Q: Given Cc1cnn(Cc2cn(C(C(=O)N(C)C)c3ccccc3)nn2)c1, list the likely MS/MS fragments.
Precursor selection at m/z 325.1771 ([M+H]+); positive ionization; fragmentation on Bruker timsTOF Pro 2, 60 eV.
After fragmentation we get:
72.0452	5
77.0396	2
91.0547	24
115.0548	3
118.0657	25
132.0814	2
134.0971	100
CCS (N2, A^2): 180.6
